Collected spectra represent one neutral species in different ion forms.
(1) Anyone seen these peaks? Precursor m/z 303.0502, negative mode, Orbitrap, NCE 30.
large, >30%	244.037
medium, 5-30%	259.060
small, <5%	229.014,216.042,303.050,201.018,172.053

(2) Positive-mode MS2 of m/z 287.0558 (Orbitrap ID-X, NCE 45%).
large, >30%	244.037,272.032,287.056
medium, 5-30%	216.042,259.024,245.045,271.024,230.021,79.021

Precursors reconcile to 304.0575 from 303.0502 as [M-H]-; 304.0591 from 287.0558 as [M+H-H2O]+.
{"formula": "C15H12O7", "fragments": "from the [M+H-H2O]+ precursor, 272.032 C14H8O6+, 259.024 C13H7O6+, 245.045 C13H9O5+, 244.037 C13H8O5+, 216.042 C12H8O4+", "class": "Organoheterocyclic compounds > Benzopyrans > 1-benzopyrans", "smiles": "COc1cc2oc3c(c(=O)c2c(C(=O)O)c1O)COC(C)=C3", "name": "8-hydroxy-7-methoxy-3-methyl-10-oxo-1H-pyrano[4,3-b]chromene-9-carboxylic acid"}
